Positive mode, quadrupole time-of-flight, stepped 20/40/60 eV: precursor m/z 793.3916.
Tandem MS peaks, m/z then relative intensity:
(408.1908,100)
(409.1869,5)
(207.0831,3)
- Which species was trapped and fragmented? [2M+Na]+
- Best-fit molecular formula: C21H27N3O4
